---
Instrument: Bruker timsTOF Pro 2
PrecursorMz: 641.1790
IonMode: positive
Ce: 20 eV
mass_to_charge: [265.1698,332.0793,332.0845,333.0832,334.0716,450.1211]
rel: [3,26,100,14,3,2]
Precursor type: [2M+Na]+
Identify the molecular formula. C17H15N3OS
